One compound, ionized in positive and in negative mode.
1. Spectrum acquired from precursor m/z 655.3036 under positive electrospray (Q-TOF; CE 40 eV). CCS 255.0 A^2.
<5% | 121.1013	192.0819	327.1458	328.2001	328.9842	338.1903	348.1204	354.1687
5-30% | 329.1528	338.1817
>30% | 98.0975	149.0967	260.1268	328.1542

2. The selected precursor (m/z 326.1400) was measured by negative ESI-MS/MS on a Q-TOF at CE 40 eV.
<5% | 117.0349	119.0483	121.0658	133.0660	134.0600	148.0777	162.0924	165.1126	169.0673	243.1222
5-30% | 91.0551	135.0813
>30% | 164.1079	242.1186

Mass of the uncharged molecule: 327.1482 from 655.3036 as [2M+H]+, 327.1473 from 326.1400 as [M-H]-.
Question: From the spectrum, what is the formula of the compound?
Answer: C19H21NO4
Question: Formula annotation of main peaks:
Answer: from the [M-H]- precursor, 242.1186 C15H16NO2-, 164.1079 C10H14NO-, 135.0813 C9H11O-, 117.0349 C8H5O-, 91.0551 C7H7-
Question: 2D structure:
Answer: CC1CCN(C(=O)Cc2ccc(C(=O)O)cc2)C(c2ccco2)C1
